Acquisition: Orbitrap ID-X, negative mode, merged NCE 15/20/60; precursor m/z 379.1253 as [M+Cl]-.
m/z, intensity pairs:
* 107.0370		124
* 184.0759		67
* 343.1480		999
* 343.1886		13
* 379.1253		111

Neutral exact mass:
344.1558
Formula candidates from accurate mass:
C19H24N2O2S (+0.1 ppm), C10H26FN6O2PS (-0.2 ppm), C18H26ClFO3 (+1.3 ppm), C14H25ClN6S (+2.6 ppm); 31 CHNOPSFCl formulas within 5 ppm
Formula:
C19H24N2O2S
Substructures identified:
aniline nitrogen; benzene ring
Suggested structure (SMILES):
CC(C)OCCCNC(=S)Nc1ccc(Oc2ccccc2)cc1
